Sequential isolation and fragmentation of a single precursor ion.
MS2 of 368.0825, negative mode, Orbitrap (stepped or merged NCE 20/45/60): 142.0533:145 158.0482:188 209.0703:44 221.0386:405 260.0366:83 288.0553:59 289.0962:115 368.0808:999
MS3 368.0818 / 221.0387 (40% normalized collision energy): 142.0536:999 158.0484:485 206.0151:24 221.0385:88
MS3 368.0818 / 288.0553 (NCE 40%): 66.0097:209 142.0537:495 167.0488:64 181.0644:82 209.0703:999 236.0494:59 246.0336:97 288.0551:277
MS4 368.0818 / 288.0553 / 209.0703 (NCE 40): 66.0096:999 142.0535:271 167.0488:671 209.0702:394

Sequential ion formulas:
C17H14N5O3S-, minus C5H4O gives C12H10N5O2S-, minus CH3O2S gives C11H7N5-
Adduct	[M-H]-
Formula	C17H15N5O3S
Class	Organoheterocyclic compounds > Triazolopyrimidines
Smiles	CS(=O)(=O)c1ccc(-c2cnc(NCc3ccco3)n3cnnc23)cc1
